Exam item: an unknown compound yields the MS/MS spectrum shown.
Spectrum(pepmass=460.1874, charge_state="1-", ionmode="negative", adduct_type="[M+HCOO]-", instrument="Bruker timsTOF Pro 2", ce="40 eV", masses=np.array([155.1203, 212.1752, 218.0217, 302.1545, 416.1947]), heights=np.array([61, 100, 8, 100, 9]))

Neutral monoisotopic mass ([M+HCOO]-): 460.1874 - 44.9982 = 415.1892 Da
Of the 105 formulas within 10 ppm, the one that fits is C17H29N5O5S (+0.6 ppm, RDBE 6).
Identify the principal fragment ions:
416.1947 C17H30N5O5S-, loss of CO2
212.1752 C11H22N3O-, loss of C7H8N2O6S
155.1203 C8H15N2O-, loss of C10H15N3O6S
All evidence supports C17H29N5O5S with the connectivity Cn1cc(S(=O)(=O)N2CCCN(CC(=O)NC(C)(C)C)CC2)c(=O)n(C)c1=O.
